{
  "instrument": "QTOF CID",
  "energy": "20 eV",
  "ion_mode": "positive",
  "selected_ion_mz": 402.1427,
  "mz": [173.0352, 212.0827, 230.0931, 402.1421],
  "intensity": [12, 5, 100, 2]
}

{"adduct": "[M+H]+", "formula": "C21H18F3N3O2", "fragments": "230.0931 C12H12N3O2+; 173.0352 C9H5N2O2+", "smiles": "c1(C(C)N(C(=O)c2n[nH]c3ccccc3c2=O)C2CC2)cccc(C(F)(F)F)c1"}
